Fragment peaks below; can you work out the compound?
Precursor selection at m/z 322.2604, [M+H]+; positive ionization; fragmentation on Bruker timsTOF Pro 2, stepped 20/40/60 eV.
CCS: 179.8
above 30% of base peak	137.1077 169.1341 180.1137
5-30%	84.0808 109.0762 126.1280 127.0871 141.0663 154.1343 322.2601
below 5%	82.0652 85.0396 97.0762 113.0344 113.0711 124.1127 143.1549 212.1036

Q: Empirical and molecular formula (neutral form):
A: C17H31N5O
Q: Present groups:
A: tertiary amine, urea, piperidine, pyrazole
Q: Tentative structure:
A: Cc1cc(C)n(CCCNC(=O)NC2CCN(C(C)C)CC2)n1
